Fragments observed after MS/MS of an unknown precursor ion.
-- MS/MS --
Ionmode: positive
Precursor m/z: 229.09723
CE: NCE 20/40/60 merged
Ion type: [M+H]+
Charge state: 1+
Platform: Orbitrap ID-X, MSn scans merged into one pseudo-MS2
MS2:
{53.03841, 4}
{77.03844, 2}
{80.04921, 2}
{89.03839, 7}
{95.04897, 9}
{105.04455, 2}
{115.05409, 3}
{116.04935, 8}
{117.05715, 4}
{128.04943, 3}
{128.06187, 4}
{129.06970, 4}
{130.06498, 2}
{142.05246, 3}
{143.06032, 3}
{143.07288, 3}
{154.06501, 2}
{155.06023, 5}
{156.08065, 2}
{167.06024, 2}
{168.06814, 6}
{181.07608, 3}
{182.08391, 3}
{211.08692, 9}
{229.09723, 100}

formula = C13H12N2O2
smiles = O=C(O)c1cc(C2CC2)nn1-c1ccccc1
